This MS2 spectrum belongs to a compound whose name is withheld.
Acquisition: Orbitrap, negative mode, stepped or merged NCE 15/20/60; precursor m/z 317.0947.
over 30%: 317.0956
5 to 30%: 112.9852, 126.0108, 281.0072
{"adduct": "[M+Cl]-", "formula": "C13H19ClN4O", "name": "3-(4-Chlorophenyl)-1-[2-(piperazin-1-yl)ethyl]urea", "smiles": "O=C(NCCN1CCNCC1)Nc1ccc(Cl)cc1"}
